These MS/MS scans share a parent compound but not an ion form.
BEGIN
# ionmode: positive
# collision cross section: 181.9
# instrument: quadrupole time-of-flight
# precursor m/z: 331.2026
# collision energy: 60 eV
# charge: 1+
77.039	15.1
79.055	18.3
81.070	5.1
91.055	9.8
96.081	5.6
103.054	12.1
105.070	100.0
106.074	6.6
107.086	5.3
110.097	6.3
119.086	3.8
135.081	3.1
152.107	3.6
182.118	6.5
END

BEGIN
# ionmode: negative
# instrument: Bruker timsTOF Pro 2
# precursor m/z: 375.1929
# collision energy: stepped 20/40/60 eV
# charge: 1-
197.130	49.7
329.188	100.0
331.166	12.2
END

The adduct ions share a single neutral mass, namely 330.1953 from 331.2026 as [M+H]+, 330.1947 from 375.1929 as [M+HCOO]-.
Formula: C19H26N2O3
Fragments: from the [M+H]+ precursor, 105.070 C8H9+; 103.054 C8H7+; 91.055 C7H7+; 79.055 C6H7+; 77.039 C6H5+
Smiles: C(=O)(Cc1ccc(C)cc1)N1CCC(C2OCCC2C(N)=O)CC1
